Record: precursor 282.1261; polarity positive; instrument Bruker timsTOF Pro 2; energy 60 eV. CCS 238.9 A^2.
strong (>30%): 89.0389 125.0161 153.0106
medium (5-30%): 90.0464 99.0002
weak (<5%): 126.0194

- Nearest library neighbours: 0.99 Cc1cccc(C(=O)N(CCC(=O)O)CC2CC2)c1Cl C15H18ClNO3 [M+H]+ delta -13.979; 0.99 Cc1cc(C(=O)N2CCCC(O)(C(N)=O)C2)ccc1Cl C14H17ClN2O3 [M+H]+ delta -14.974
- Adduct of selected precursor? [M+H]+
- Elemental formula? C15H20ClNO2
- Write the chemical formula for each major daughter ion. 153.0106 C8H6ClO+; 125.0161 C7H6Cl+; 90.0464 C7H6+; 89.0389 C7H5+
- Characteristic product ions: 125.0161 = chlorobenzyl
- Deduced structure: Cc1ccc(C(=O)N2CC(CO)CCC2C)c(Cl)c1
